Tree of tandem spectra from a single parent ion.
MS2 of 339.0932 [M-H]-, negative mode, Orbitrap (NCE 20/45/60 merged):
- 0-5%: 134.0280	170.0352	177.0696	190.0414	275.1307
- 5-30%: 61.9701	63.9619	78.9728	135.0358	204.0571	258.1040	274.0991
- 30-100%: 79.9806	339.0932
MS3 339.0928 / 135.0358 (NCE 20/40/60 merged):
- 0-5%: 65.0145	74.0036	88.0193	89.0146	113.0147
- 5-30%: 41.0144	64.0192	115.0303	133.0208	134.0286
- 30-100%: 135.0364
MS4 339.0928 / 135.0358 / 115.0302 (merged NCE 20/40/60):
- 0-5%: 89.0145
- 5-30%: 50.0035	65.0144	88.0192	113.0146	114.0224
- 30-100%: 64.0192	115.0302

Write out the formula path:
C14H16FN4O3S-, minus C7H12N2O3S gives C7H4FN2-, minus FH gives C7H3N2-
{"formula": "C14H17FN4O3S", "smiles": "NS(=O)(=O)CC1CCCN(C(=O)c2cc3nc[nH]c3cc2F)C1"}
